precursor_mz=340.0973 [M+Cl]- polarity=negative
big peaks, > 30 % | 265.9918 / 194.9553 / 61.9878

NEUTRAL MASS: 305.1277
CANDIDATE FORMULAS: C17H15N5O (+0.8 ppm), C11H20ClF4N3 (-0.9 ppm), C13H20FNO6 (+1.4 ppm), C9H19N7O3S (+2.9 ppm), C8H21ClFN5O4 (+4.2 ppm); 14 CHNOPSFCl formulas within 5 ppm
FORMULA: C17H15N5O
PRECURSOR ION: C17H15ClN5O-
INSTRUMENT: Orbitrap ID-X
COLLISION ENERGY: merged NCE 15/20/60
